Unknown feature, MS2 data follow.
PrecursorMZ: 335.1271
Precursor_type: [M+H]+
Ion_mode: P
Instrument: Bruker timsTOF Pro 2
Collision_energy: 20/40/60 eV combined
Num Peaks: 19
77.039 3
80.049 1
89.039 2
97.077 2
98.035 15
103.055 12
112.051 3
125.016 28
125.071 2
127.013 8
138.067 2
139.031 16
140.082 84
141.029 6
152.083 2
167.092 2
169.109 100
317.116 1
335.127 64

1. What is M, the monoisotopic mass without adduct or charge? 334.1197
2. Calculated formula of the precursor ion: C16H20ClN4O2+
3. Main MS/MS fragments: 169.109 C7H13N4O+, 140.082 C6H10N3O+, 125.016 C7H6Cl+
4. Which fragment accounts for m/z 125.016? C7H6Cl+
5. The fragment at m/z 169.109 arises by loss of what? C9H7ClO
6. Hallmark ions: 125.016 = chlorobenzyl; 77.039 = phenyl
7. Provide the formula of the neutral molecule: C16H19ClN4O2
8. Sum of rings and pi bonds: 9
9. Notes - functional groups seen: amide, benzene ring, piperidine, aryl chloride
10. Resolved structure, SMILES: O=C(CCc1ccc(Cl)cc1)N1CCCC(c2nc(=O)[nH][nH]2)C1
